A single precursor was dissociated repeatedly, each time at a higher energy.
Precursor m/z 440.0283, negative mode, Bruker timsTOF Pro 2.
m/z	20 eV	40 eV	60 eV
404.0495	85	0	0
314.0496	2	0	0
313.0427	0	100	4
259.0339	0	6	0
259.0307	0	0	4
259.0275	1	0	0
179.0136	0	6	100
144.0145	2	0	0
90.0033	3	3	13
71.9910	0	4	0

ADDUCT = [M+Cl]-
FRAGMENTS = 404.0495 C15H19ClN3O4S2-; 313.0427 C13H14ClN2O3S-; 90.0033 C2H4NOS-
FORMULA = C15H20ClN3O4S2
NAME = 3-[(carbamoylmethyl)sulfanyl]-N-[4-chloro-3-(pyrrolidine-1-sulfonyl)phenyl]propanamide
SMILES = NC(=O)CSCCC(=O)Nc1ccc(Cl)c(S(=O)(=O)N2CCCC2)c1
